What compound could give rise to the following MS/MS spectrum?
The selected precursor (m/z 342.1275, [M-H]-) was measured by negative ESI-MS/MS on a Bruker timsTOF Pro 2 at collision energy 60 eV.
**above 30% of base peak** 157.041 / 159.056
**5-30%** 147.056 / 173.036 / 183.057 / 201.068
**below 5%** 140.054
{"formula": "C18H21N3O2S", "groups": "amide, lactam, benzene ring, thiazole", "smiles": "CC(C)(C)c1ncc(C(=O)Nc2ccc3c(c2)CCCC(=O)N3)s1"}
